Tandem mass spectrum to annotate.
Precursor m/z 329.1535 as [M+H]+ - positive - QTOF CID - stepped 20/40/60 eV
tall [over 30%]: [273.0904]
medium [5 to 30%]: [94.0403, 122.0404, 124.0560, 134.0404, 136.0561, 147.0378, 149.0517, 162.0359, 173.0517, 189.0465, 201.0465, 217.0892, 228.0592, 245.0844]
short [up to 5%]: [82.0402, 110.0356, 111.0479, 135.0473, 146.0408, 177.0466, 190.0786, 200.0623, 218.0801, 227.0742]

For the [M+H]+ case the neutral comes to 329.1535 - 1.0073 = 328.1462 Da.
Searched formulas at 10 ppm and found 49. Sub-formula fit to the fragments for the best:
C15H24N2O4S +1.7 ppm, 80%
C16H17FN6O +4.4 ppm, 89%
C9H25N6O3PS +4.8 ppm, 84%
Note: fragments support C16H17FN6O best. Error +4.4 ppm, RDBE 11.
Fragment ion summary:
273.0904 C12H10FN6O+, loss of butene (C4H8)
110.0356 C4H4N3O+, loss of C12H14FN3
94.0403 C4H4N3+, loss of C12H14FN3O
82.0402 C3H4N3+, loss of C13H14FN3O
Fragment-to-structure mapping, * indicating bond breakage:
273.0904 *n1cc(NC(=O)c2cn(-c3ccc(F)cc3)nn2)cn1
110.0356 *C(=O)Nc1cnn(*)c1
82.0402 *Nc1cnn(*)c1
Record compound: N-(1-tert-butyl-1H-pyrazol-4-yl)-1-(4-fluorophenyl)-1H-1,2,3-triazole-4-carboxamide [C16H17FN6O] CC(C)(C)n1cc(NC(=O)c2cn(-c3ccc(F)cc3)nn2)cn1
